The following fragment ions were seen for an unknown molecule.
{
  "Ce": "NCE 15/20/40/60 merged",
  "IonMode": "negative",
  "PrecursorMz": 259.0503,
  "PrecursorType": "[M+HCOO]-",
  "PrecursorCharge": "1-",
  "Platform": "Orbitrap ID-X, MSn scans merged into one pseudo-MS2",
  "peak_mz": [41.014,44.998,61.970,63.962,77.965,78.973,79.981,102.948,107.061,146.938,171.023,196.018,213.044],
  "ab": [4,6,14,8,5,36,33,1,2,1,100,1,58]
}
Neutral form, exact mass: 214.0524. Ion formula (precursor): C8H11N4O4S-. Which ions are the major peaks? 213.044 C7H9N4O2S-, 63.962 O2S-, 41.014 CHN2-. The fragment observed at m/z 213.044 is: C7H9N4O2S-. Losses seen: CH2O2 (formic acid from the adduct) to 213.044. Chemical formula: C7H10N4O2S. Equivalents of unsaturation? 5. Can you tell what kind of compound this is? Benzenoids > Benzene and substituted derivatives > Benzenesulfonamides. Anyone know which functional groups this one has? aniline nitrogen, sulfonamide, guanidine, benzene ring. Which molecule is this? sulfaguanidine. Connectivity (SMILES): NC(N)=NS(=O)(=O)c1ccc(N)cc1.
